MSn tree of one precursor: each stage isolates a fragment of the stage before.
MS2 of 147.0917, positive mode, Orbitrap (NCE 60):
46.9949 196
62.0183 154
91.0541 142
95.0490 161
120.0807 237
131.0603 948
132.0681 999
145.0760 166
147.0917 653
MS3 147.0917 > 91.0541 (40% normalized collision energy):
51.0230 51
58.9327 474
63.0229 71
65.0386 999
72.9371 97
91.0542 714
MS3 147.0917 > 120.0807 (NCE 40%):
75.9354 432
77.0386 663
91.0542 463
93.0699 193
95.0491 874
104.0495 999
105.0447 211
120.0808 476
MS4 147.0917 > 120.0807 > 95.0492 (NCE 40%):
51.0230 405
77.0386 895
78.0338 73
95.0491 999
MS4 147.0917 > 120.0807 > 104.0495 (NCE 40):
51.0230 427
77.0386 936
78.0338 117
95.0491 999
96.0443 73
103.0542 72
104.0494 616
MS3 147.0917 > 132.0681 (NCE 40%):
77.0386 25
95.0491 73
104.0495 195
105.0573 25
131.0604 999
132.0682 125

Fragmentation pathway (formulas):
C9H11N2+ -(C2H4N2)-> C7H7+
C9H11N2+ -(CHN)-> C8H10N+ -(CH4)-> C7H6N+
C9H11N2+ -(CH3)-> C8H8N2+
- Precursor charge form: [M+H]+
- Based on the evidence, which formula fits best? C9H10N2
- Can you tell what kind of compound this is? Organoheterocyclic compounds / Benzimidazoles
- Structure, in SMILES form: Cc1cc2nc[nH]c2cc1C
- Compound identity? 5,6-Dimethylbenzimidazole
